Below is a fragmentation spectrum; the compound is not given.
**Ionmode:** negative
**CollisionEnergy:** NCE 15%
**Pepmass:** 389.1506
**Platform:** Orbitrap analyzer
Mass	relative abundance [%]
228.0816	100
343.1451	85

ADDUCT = [M+HCOO]-
FORMULA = C14H24N4O4S
SMILES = c1cc(S(=O)(=O)NC(C)(C)C)cnc1NC(=O)NC(CC)CO
